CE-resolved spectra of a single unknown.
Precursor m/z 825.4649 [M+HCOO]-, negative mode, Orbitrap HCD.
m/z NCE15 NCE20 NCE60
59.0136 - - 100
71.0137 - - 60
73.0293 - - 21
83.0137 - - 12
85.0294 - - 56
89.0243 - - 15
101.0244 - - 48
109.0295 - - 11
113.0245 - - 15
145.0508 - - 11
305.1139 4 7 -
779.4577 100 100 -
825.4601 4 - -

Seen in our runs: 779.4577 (C42H67O13-) tops the low-energy scan, 59.0136 (C2H3O2-) tops the high-energy scan.
1. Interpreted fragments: 779.4577 C42H67O13-, 145.0508 C6H9O4-, 113.0245 C5H5O3-, 109.0295 C6H5O2-, 101.0244 C4H5O3-, 89.0243 C3H5O3-, 85.0294 C4H5O2-, 83.0137 C4H3O2-
2. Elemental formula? C42H68O13
3. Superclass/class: Lipids and lipid-like molecules / Prenol lipids
4. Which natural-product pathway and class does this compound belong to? Terpenoids > Triterpenoids
5. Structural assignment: C1C2=C3C=CC4C5(C)CCC(OC6OC(C)C(O)C(OC7OC(CO)C(O)C(O)C7O)C6O)C(C)(CO)C5CCC4(C)C3(C)CC(O)C2(CO)CCC1(C)C
6. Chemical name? saikosaponin B
7. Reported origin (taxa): Bupleurum falcatum, Bupleurum smithii, Bupleurum chinense
